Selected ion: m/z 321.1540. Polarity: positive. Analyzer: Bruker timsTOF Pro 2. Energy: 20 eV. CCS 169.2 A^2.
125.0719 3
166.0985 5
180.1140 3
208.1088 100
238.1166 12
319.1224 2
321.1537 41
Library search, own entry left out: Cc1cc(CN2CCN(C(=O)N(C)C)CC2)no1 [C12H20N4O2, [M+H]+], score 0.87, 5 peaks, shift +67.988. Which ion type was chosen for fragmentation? [M+H]+. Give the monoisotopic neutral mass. 320.1460. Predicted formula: C13H19F3N4O2. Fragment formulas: 238.1166 C9H15F3N3O+, 208.1088 C10H14N3O2+. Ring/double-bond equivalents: 5. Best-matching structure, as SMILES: Cc1cc(CN2CCN(C(=O)N(C)CC(F)(F)F)CC2)no1. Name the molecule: N-methyl-4-[(5-methyl-1,2-oxazol-3-yl)methyl]-N-(2,2,2-trifluoroethyl)piperazine-1-carboxamide.
